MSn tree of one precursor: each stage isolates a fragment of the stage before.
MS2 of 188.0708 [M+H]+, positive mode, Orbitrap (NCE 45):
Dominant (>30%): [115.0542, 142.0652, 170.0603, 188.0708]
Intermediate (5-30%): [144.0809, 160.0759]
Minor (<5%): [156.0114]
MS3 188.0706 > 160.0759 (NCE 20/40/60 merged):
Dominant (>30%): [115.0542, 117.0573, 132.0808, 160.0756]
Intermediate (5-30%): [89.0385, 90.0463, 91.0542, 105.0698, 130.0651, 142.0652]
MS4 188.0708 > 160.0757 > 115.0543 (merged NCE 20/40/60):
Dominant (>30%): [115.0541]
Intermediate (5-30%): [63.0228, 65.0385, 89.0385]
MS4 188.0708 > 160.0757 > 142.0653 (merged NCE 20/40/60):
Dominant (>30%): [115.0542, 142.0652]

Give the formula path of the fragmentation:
C11H10NO2+ -(CO)-> C10H10NO+ -(CH3NO)-> C9H7+
C11H10NO2+ -(CO)-> C10H10NO+ -(H2O)-> C10H8N+
Formula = C11H9NO2
Smiles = Cc1ccc2cccc(C(=O)O)c2n1
Name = 2-methylquinoline-8-carboxylic Acid
